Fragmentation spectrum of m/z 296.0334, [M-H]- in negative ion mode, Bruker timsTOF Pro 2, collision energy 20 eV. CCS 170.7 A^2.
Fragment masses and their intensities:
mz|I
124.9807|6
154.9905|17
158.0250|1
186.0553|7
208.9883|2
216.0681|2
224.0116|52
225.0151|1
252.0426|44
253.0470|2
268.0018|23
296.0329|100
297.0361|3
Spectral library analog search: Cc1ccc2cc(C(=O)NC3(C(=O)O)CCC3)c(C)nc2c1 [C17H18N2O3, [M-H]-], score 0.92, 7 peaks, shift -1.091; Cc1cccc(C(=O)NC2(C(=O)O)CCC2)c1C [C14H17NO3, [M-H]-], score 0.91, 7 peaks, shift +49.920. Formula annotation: C13H12ClNO5. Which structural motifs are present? carboxylic acid, amide, benzene ring, aryl chloride. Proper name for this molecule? 1-(7-chloro-1,3-dioxaindane-5-amido)cyclobutane-1-carboxylic acid. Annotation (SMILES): O=C(NC1(C(=O)O)CCC1)c1cc(Cl)c2c(c1)OCO2.
